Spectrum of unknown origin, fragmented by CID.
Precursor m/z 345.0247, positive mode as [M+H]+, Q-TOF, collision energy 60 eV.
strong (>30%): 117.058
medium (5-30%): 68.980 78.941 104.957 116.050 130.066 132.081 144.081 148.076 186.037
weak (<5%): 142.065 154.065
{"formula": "C12H13ClN4O2S2", "smiles": "CC1Cc2cc(S(N)(=O)=O)ccc2N1Cc1nnsc1Cl"}
